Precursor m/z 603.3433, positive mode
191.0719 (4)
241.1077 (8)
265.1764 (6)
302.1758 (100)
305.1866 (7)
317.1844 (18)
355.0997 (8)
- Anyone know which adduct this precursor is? [2M+H]+
- Which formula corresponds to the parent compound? C18H23NO3
- Note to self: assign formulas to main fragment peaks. 302.1758 C18H24NO3+; 191.0719 C11H11O3+
- Deduced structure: O=C(c1ccc(OC2CCOC2)cc1)N1CCC2(CC1)CC2
- MS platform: Bruker timsTOF Pro 2
- Energy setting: stepped 20/40/60 eV
- Collision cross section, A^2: 247.4
